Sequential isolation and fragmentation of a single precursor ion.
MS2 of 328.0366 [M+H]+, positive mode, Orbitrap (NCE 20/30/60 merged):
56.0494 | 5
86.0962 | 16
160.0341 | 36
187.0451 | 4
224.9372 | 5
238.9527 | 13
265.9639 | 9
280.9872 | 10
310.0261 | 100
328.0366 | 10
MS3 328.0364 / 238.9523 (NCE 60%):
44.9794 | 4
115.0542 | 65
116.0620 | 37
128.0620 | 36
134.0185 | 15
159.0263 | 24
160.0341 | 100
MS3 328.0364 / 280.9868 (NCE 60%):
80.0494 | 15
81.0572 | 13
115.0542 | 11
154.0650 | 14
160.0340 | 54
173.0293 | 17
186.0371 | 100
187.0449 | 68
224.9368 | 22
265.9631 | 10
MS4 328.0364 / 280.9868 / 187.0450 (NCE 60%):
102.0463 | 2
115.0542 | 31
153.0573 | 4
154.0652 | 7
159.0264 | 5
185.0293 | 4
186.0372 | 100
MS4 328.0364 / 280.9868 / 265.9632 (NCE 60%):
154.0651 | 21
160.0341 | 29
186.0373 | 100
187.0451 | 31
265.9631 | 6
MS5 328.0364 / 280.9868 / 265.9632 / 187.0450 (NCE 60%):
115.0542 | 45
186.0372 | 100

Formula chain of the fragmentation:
C14H19BrNOS+, minus C4H11NO gives C10H8BrS+
C14H19BrNOS+, minus C2H7O gives C12H12BrNS+, minus CH3 gives C11H9BrNS+
Formula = C14H18BrNOS
Smiles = CCN(CC)CC(O)c1cc2cc(Br)ccc2s1
